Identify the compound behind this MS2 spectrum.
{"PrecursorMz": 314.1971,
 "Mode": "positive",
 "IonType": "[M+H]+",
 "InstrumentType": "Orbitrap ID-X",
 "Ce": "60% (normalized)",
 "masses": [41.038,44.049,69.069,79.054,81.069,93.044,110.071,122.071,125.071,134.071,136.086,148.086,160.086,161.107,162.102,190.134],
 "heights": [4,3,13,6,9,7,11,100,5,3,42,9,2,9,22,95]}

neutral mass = 313.1903
formula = C17H23N5O
groups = aniline nitrogen; piperidine; pyrimidine
smiles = Cc1cc(N2CCC(COc3ncnc(C)c3C)CC2)ncn1
